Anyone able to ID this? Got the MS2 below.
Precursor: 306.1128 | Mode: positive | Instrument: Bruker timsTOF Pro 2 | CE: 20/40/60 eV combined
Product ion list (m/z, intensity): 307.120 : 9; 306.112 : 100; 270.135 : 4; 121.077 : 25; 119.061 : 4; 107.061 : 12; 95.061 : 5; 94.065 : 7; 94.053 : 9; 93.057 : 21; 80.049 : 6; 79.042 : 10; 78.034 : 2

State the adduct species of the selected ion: [M+H]+
Q: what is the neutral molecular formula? C14H16ClN5O
SMILES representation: CC1CN(c2cn[nH]c(=O)c2Cl)CCN1c1ccncc1
Best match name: 4-chloro-5-[3-methyl-4-(pyridin-4-yl)piperazin-1-yl]-2,3-dihydropyridazin-3-one
